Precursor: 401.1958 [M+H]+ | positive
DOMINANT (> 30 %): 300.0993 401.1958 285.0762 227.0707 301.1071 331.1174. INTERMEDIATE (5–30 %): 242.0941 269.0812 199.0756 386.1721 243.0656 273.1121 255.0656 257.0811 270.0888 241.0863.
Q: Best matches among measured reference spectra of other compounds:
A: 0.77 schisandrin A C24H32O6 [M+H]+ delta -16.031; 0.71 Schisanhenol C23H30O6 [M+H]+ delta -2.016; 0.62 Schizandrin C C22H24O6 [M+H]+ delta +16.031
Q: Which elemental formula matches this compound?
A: C23H28O6
Q: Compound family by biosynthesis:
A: Shikimates and Phenylpropanoids; Lignans
Q: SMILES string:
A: COc1cc2c(c(OC)c1OC)-c1c(cc3c(c1OC)OCO3)CC(C)C(C)C2
Q: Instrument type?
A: Orbitrap ID-X
Q: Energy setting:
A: NCE 20/30/60 merged
